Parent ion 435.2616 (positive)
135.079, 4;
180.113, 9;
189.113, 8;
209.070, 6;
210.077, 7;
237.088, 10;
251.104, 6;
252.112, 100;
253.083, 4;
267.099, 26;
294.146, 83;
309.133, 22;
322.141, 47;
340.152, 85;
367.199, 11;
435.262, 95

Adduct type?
[M+H]+
Formula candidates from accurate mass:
C23H30N8O (+0.2 ppm), C15H34N10O3S (+1.7 ppm), C22H43ClN2S2 (-3.0 ppm), C18H30F4N8 (+3.1 ppm); 38 CHNOPSFCl formulas within 5 ppm
Which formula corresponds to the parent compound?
C23H30N8O
Formula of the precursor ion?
C23H31N8O+
Rings/DBs:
13
Name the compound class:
Piperazines
Inferred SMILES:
CN(C)C(=O)c1cc2cnc(Nc3ccc(N4CCNCC4)cn3)nc2n1C1CCCC1
Compound:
Ribociclib
MS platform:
Orbitrap ID-X, MSn scans merged into one pseudo-MS2
Which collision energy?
merged NCE 20/40/45/60
